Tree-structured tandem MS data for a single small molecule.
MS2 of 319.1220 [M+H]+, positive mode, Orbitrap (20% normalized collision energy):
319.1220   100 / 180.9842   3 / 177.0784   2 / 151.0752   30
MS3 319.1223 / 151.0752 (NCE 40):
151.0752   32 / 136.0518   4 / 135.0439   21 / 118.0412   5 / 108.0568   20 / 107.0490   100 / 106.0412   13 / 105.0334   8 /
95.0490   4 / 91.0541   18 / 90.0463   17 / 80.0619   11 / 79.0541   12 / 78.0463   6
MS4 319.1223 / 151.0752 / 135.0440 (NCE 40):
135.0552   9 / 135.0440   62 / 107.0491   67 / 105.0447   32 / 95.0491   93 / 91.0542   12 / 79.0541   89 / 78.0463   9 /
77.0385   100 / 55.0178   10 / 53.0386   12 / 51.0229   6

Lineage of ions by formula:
C15H19N4O2S+, minus C6H8N4S gives C9H11O2+, minus CH4 gives C8H7O2+
Top-ranked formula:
C15H18N4O2S
Can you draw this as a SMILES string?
C(C)(C)c1nnc2sc(Cc3ccc(OC)c(OC)c3)nn12
